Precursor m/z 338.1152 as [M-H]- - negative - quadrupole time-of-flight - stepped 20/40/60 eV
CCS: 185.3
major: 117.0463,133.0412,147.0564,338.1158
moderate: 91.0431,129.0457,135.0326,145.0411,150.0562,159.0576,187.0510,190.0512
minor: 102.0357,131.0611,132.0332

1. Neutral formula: C18H17N3O4
2. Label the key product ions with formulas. 187.0510 C10H7N2O2-, 150.0562 C8H8NO2-, 147.0564 C8H7N2O-, 145.0411 C8H5N2O-, 135.0326 C7H5NO2-, 133.0412 C7H5N2O-, 117.0463 C7H5N2-, 91.0431 C6H5N-
3. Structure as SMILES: COC(=O)c1cccc(NCC(=O)N2CC(=O)Nc3ccccc32)c1
